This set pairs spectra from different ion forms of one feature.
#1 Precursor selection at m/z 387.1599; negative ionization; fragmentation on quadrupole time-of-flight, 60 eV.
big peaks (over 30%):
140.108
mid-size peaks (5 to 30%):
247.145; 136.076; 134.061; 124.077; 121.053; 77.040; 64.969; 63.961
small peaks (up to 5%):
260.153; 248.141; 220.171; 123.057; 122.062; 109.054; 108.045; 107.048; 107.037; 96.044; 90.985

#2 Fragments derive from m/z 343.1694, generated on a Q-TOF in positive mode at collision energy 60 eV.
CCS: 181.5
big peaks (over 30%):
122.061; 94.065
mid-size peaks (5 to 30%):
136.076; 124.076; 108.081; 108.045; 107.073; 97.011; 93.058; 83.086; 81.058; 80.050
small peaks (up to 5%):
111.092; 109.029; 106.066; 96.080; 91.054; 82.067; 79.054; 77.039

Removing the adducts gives 342.1617 from 387.1599 as [M+HCOO]-, 342.1621 from 343.1694 as [M+H]+.
Question: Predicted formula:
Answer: C16H26N2O4S
Question: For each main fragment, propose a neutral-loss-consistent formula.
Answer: from the [M+HCOO]- precursor, 247.145 C14H19N2O2-; 140.108 C8H14NO-; 136.076 C8H10NO-; 134.061 C8H8NO-; 121.053 C7H7NO-
Question: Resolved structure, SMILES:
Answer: CNC(=O)C1CCS(=O)(=O)C12CN(C(=O)CC(C)(C)C1CC1)C2
Question: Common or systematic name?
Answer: 2-(3-cyclopropyl-3-methylbutanoyl)-N-methyl-5,5-dioxo-5lambda6-thia-2-azaspiro[3.4]octane-8-carboxamide
